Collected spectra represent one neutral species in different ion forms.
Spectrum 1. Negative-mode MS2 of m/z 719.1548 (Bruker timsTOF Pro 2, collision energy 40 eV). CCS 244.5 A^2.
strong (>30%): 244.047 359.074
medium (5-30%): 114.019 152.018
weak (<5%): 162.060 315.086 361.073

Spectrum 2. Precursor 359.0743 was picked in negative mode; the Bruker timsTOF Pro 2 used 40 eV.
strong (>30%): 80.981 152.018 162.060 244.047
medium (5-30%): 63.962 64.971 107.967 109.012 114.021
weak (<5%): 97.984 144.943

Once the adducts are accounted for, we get 360.0810 from 719.1548 as [2M-H]-; 360.0816 from 359.0743 as [M-H]-.
From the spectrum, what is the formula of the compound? C14H20N2O5S2. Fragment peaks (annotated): from the [2M-H]- precursor, 359.074 C14H19N2O5S2-, 244.047 C10H14NO2S2-, 162.060 C6H12NO2S-, 152.018 C7H6NOS-, 114.019 C4H4NO3-. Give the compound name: (2S)-2-({5-[(4-methylpiperidin-1-yl)sulfonyl]thiophen-2-yl}formamido)propanoic acid. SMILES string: O=S(=O)(c1ccc(C(=O)NC(C)C(=O)O)s1)N1CCC(C)CC1.
